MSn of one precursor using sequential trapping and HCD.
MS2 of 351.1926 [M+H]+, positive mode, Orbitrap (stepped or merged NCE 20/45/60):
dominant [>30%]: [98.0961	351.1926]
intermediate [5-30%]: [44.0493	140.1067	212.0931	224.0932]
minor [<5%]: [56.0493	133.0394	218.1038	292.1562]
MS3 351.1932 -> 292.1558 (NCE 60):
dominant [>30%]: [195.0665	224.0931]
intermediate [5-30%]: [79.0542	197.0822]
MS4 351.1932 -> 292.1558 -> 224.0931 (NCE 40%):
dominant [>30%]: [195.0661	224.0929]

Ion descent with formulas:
C19H23N6O+ -(C2H5NO)-> C17H18N5+ -(C5H8)-> C12H10N5+
FORMULA	C19H22N6O
SMILES	CC(=O)N1CCC(CNc2ncnc3c2ncn3-c2ccccc2)CC1
NAME	1-(4-{[(9-phenyl-9H-purin-6-yl)amino]methyl}piperidin-1-yl)ethan-1-one
